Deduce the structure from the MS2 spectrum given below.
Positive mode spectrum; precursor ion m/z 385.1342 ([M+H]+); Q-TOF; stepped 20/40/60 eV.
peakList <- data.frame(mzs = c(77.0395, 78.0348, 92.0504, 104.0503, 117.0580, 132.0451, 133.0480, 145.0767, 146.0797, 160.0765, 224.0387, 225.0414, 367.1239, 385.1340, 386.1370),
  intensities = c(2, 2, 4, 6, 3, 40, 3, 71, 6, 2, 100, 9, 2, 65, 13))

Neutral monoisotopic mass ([M+H]+): 385.1342 - 1.0073 = 384.1269 Da
formula_candidates=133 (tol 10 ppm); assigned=C19H20N4O3S; error=+3.4 ppm; rdbe=12
Here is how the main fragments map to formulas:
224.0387 C10H10NO3S+, loss of C9H11N3
145.0767 C9H9N2+, loss of C10H12N2O3S
132.0451 C8H6NO+, loss of C11H15N3O2S
104.0503 C7H6N+, loss of C12H15N3O3S
92.0504 C6H6N+, loss of C13H15N3O3S
The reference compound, N(CCc1nc2ccccc2[nH]1)C(=O)c1ccc(N2CCCS2(=O)=O)cc1, has the formula C19H20N4O3S.
